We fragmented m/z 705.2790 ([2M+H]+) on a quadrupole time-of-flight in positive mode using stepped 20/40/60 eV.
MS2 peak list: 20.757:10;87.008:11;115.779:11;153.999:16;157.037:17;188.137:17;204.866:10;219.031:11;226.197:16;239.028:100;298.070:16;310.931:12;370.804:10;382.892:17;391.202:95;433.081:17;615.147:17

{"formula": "C16H21FN4O2S", "rdbe": "8", "smiles": "CNCC1CCCN1S(=O)(=O)c1ccc(-n2cc(C)cn2)c(F)c1", "name": "({1-[3-fluoro-4-(4-methyl-1H-pyrazol-1-yl)benzenesulfonyl]pyrrolidin-2-yl}methyl)(methyl)amine"}
